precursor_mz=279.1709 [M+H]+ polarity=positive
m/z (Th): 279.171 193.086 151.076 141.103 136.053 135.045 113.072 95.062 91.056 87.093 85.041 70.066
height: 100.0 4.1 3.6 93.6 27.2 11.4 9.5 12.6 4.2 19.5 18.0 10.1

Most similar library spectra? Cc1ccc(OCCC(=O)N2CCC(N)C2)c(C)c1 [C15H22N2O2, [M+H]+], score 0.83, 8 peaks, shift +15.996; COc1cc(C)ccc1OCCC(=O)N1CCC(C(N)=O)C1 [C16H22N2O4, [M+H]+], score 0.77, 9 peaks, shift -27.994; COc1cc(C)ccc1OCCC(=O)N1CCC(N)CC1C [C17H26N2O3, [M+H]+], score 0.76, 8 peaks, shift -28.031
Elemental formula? C15H22N2O3
Structure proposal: COc1cc(C)ccc1OCCC(=O)N1CCC(N)C1
Instrument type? Bruker timsTOF Pro 2
CE: 20/40/60 eV combined
CCS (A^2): 167.5
